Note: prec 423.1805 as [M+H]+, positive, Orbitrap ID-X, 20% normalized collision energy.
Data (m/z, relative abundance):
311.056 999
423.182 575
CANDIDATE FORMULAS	C16H28F2N6OS2 (-0.4 ppm), C25H26O6 (+0.7 ppm), C18H31F5OS2 (-1.0 ppm), C10H25ClF2N10O4 (+3.6 ppm), C18H23FN6O5 (+4.3 ppm); 91 CHNOPSFCl formulas within 5 ppm
FORMULA	C25H26O6
FRAGMENTS	311.056 C17H11O6+
CLASS	Flavonoids / Flavones
NP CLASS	Shikimates and Phenylpropanoids / Flavonoids
NAME	Mulberrin
SMILES	CC(C)=CCc1c(-c2ccc(O)cc2O)oc2c(CC=C(C)C)c(O)cc(O)c2c1=O
